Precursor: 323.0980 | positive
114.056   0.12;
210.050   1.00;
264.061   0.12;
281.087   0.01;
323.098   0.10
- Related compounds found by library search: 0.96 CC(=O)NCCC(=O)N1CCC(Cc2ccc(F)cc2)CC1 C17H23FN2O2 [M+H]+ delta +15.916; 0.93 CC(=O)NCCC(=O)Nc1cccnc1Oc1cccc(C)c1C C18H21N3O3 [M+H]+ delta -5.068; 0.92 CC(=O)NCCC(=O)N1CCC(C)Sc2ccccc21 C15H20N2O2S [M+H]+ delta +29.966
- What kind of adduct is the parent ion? [M+H]+
- Computed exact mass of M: 322.0900
- Candidate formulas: C9H19FO11 (-1.3 ppm), C14H15FN4O2S (+2.3 ppm), C10H15FN4O7 (-5.4 ppm); 73 CHNOPSFCl formulas within 10 ppm
- Formula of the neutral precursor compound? C14H15FN4O2S
- Assign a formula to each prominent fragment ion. 264.061 C12H11FN3OS+, 210.050 C9H9FN3S+, 114.056 C5H8NO2+
- Product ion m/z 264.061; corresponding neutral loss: C2H5NO
- Groups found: amide; benzene ring; aryl fluoride
- SMILES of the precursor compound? c1(Cc2ccccc2F)nnc(NC(=O)CCNC(C)=O)s1
- Which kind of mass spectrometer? Bruker timsTOF Pro 2
- Which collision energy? 20 eV
- Collision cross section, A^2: 173.3
